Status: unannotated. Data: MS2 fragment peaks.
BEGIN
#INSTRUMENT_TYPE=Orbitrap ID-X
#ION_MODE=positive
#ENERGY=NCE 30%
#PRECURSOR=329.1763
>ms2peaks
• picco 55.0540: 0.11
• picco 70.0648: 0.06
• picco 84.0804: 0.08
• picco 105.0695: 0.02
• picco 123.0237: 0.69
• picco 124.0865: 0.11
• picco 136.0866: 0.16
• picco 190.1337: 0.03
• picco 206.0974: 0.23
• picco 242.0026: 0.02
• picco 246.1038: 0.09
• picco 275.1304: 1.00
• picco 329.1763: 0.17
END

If [M+H]+ is correct, the neutral compound is 329.1763 - 1.0073 = 328.1690 Da.
21 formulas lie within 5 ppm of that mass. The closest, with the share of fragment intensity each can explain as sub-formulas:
C21H20N4 +0.7 ppm, 73%
C10H25FN6O3S -0.8 ppm, 61%
C8H19F3N10O -1.6 ppm, 66%
C18H21FN4O -2.8 ppm, 99%
C10H23ClF2N8 -3.7 ppm, 61%
Final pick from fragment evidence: C18H21FN4O, at -2.8 ppm, RDBE 10.
The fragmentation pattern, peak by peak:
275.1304 C14H16FN4O+, loss of C4H6
206.0974 C12H13FNO+, loss of C6H9N3
136.0866 C7H10N3+, loss of C11H12FNO
124.0865 C6H10N3+, loss of C12H12FNO
123.0237 C7H4FO+, loss of C11H18N4
84.0804 C5H10N+, loss of C13H12FN3O; tetrahydropyridinium (piperidine type)
55.0540 C4H7+, loss of C14H15FN4O
Conclusion: 2-[4-(CYCLOPROPYLMETHYL)-4H-1,2,4-TRIAZOL-3-YL]-1-(2-FLUOROBENZOYL)PIPERIDINE, C18H21FN4O, O=C(c1ccccc1F)N1CCCCC1c1nncn1CC1CC1.
